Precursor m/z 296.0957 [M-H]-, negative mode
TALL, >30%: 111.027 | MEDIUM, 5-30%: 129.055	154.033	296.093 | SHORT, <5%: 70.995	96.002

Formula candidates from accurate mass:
C14H19NO4S (-1.7 ppm), C11H21Cl2N3O2 (+6.4 ppm), C9H14F3N5O3 (-6.4 ppm), C16H21Cl2N (-7.2 ppm), C9H17ClFN5O3 (+8.7 ppm); 30 CHNOPSFCl formulas within 10 ppm
Molecular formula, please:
C14H19NO4S
Functional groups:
carboxylic acid; amide; thiophene
What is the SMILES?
C(=O)(O)C1(CNC(=O)c2cc(C)c(C)s2)CCOCC1
State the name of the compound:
4-{[(4,5-dimethylthiophen-2-yl)formamido]methyl}oxane-4-carboxylic acid
MS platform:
Bruker timsTOF Pro 2
Energy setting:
40 eV
CCS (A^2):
186.5
